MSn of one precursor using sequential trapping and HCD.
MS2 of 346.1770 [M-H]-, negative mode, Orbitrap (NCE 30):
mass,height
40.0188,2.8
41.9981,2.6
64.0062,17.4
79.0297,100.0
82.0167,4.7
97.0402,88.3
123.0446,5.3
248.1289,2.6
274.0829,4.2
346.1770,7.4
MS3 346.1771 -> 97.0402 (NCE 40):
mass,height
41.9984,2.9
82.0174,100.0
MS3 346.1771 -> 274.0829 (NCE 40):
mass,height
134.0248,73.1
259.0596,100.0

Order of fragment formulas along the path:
C18H24N3O4- -(C14H19NO3)-> C4H5N2O-
C18H24N3O4- -(C5H12)-> C13H12N3O4-
{"formula": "C18H25N3O4", "smiles": "c1(=O)cc(C(=O)NC(C)c2ccc(OCCCC)c(OC)c2)n(C)[nH]1"}
